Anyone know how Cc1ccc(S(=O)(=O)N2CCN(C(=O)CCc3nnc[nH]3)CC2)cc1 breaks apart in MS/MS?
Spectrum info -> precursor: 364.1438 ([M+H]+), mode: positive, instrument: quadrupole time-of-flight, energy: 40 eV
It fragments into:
124.0509 -> 100 C5H6N3O+
96.0560 -> 70 C4H6N3+
241.1014 -> 54 C11H17N2O2S+
85.0766 -> 29 C4H9N2+
86.0843 -> 14 C4H10N2+
91.0549 -> 4 C7H7+
155.0165 -> 4 C7H7O2S+
CCS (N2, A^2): 180.4
